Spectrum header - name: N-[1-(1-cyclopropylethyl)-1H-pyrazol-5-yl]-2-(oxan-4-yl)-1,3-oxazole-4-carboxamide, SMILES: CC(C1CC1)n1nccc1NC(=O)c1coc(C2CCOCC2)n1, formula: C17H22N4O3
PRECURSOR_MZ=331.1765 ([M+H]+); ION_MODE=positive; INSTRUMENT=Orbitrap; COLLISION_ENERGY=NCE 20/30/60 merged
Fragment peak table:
Mass | Abundance
41.0386 | 3
67.0542 | 7
69.0698 | 18
79.0542 | 4
94.0651 | 12
96.0807 | 5
106.0651 | 5
122.0600 | 5
124.0757 | 5
134.0600 | 4
150.0550 | 9
151.0617 | 6
152.0706 | 6
162.0551 | 3
178.0977 | 2
180.0659 | 2
198.0761 | 31
245.1035 | 29
263.1139 | 100
331.1757 | 12
